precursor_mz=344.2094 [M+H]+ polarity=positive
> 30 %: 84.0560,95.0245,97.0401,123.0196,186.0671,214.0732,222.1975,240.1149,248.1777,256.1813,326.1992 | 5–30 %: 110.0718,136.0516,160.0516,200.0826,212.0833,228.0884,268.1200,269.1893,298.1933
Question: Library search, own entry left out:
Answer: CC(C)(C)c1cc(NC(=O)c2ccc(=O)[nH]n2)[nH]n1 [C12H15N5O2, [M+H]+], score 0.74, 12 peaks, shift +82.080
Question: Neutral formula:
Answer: C18H25N5O2
Question: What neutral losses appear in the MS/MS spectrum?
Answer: H2O (water) to 326.1992
Question: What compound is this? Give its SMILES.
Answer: CC(C)(C)C1CCC(c2cc(NC(=O)c3ccc(=O)[nH]n3)[nH]n2)CC1
Question: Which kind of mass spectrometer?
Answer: Bruker timsTOF Pro 2
Question: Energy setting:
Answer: 60 eV
Question: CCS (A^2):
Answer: 196.3
